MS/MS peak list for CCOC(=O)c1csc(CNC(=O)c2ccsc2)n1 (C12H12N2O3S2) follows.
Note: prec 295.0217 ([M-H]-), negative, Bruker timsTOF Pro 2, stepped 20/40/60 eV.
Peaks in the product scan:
81.9752 425
82.9828 120
83.9913 122
127.9811 133
150.0011 62
156.0122 999
168.0485 62
295.0217 272
Collision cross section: 172.0
